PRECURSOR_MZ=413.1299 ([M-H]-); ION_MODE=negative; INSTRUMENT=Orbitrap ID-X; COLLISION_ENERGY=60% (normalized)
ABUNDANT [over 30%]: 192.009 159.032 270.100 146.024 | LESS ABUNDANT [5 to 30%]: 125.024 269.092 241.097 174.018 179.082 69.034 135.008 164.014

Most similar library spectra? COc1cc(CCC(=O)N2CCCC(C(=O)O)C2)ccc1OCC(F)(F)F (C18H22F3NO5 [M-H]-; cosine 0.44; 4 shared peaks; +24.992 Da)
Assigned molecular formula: C17H20F6N2O3
Ion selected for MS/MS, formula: C17H19F6N2O3-
Fragment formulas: 69.034 C4H5O-
Can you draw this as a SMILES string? O=C(NCC1CCCCN1)c1cc(OCC(F)(F)F)ccc1OCC(F)(F)F
Identify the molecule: flecainide
